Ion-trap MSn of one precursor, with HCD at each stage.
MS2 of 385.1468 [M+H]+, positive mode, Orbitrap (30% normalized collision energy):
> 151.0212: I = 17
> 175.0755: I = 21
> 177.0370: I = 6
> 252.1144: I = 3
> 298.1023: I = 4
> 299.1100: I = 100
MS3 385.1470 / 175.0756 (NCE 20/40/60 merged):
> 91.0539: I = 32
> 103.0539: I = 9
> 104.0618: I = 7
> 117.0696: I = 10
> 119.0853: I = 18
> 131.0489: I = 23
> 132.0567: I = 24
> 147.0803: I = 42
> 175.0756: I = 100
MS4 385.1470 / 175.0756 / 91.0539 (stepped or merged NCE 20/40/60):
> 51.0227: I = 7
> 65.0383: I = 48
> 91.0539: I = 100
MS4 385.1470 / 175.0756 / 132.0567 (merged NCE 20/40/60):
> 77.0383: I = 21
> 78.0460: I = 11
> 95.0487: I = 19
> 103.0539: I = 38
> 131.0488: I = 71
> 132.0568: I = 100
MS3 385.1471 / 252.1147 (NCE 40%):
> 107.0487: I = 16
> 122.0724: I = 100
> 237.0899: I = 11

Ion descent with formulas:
C22H25O4S+, minus C11H14O2S gives C11H11O2+, minus C4H4O2 gives C7H7+
C22H25O4S+, minus C11H14O2S gives C11H11O2+, minus C2H3O gives C9H8O+
C22H25O4S+, minus C5H9O2S gives C17H16O2+
{"formula": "C22H24O4S", "smiles": "CSc1ccc(C(=O)C=Cc2cc(C)c(OC(C)(C)C(=O)O)c(C)c2)cc1", "name": "Elafibranor"}
